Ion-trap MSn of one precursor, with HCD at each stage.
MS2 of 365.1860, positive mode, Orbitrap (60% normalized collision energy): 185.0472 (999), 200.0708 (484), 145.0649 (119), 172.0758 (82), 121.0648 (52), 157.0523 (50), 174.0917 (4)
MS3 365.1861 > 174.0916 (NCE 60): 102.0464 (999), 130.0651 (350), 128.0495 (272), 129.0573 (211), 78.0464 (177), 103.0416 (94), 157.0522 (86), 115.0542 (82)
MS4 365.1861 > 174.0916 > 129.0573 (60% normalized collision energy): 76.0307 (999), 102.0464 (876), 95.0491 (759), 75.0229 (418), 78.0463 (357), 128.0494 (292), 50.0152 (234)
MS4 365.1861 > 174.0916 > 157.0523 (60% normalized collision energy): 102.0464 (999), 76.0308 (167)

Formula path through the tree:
C22H25N2O3+ -(C11H13NO2)-> C11H12NO+ -(C2H5O)-> C9H7N+
C22H25N2O3+ -(C11H13NO2)-> C11H12NO+ -(CH5)-> C10H7NO+
{"adduct": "[M+H]+", "formula": "C22H24N2O3", "smiles": "CCOc1ccccc1CCNC(=O)C=Cc1c[nH]c2c(OC)cccc12"}
